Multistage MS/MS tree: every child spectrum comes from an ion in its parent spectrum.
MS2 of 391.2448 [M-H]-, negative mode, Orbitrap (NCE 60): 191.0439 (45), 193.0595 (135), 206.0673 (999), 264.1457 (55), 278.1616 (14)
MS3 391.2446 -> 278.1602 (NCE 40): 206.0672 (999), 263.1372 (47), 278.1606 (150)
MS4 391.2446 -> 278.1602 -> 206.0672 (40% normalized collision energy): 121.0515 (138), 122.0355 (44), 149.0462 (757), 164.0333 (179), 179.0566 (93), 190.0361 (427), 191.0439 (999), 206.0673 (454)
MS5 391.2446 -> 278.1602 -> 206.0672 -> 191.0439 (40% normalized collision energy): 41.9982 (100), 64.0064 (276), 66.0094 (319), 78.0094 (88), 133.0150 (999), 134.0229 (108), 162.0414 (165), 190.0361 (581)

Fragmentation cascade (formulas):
C19H31N6O3- -(C6H11NO)-> C13H20N5O2- -(C5H12)-> C8H8N5O2- -(CH3)-> C7H5N5O2-
1. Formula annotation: C19H32N6O3
2. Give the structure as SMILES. CC(C)CCNC(=O)Cn1c(NCCC(C)C)nc2c1c(=O)n(C)c(=O)n2C
